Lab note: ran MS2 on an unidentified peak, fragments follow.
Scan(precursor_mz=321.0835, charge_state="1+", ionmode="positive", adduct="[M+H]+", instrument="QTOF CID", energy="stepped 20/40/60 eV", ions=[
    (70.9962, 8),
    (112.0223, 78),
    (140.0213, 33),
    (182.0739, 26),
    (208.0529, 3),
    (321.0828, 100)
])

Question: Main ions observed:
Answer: 208.0529 C11H11ClNO+, 182.0739 C10H13ClN+, 112.0223 C5H6NS+
Question: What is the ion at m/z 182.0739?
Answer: C10H13ClN+
Question: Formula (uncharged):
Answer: C16H17ClN2OS
Question: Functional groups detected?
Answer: amide, benzene ring, thiazole, aryl chloride
Question: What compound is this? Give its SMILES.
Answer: Cc1nc(CC(=O)N2CC(C)(C)c3c(Cl)cccc32)cs1
